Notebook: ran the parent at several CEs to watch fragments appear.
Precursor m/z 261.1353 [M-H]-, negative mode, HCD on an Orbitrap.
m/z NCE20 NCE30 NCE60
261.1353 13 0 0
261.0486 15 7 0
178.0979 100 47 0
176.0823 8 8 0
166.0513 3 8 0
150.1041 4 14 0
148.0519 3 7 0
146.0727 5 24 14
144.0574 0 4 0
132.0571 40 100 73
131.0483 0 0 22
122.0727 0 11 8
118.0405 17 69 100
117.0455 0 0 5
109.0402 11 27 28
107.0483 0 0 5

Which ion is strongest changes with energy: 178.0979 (C9H12N3O-) at the low end, 118.0405 (C6H4N3-) at the high end.
Deduce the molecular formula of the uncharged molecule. C13H18N4O2
Write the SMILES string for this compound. O=C(Nc1cccnc1N1CCOCC1)NC1CC1
